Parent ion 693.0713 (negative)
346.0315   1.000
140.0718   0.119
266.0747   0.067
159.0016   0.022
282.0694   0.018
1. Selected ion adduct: [2M-H]-
2. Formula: C14H15ClFNO4S
3. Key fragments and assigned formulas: 140.0718 C7H10NO2-
4. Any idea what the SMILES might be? O=C(O)C1CC2CCC1N2S(=O)(=O)Cc1ccc(Cl)c(F)c1
5. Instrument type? Bruker timsTOF Pro 2
6. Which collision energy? stepped 20/40/60 eV
7. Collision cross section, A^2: 242.8
